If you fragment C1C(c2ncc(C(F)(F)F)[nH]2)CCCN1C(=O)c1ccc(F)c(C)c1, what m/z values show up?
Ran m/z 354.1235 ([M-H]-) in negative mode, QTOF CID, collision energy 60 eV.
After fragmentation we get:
187.049 15 C8H6F3N2-
174.041 7 C7H5F3N2-
165.046 5
161.033 21 C6H4F3N2-
149.052 10 C8H6FN2-
148.025 100 C5H3F3N2-
109.045 8 C7H6F-
88.000 33
